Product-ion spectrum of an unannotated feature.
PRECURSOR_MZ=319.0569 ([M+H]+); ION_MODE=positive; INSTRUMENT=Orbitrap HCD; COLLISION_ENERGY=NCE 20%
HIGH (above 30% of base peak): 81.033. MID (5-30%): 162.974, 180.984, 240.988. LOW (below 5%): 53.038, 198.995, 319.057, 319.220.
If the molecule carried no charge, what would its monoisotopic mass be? 318.0497. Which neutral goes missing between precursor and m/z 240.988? C3H10O2. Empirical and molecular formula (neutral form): C15H14N2O2S2. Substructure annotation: thioether; furan; thiophene; pyrimidine. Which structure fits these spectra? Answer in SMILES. CSc1nc2sc3c(c2c(=O)n1Cc1ccco1)CCC3.
